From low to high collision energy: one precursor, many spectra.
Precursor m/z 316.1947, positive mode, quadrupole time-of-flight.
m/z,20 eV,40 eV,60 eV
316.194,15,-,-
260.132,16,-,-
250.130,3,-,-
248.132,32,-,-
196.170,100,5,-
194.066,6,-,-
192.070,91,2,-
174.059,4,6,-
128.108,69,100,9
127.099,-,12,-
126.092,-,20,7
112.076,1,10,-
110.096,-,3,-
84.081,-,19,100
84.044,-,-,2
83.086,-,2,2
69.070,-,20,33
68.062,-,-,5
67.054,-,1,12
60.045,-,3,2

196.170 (C12H22NO+) is most intense at low collision energy but is overtaken by 84.081 (C5H10N+) at high collision energy.
1. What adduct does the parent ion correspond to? [M+H]+
2. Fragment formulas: 260.132 C12H22NO3S+; 248.132 C11H22NO3S+; 196.170 C12H22NO+; 192.070 C7H14NO3S+; 128.108 C7H14NO+; 127.099 C7H13NO+; 126.092 C7H12NO+; 112.076 C6H10NO+
3. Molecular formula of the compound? C16H29NO3S
4. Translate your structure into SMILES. CC(C)(C)S(=O)(=O)CC(=O)N(C1CCCC1)C1CCCC1
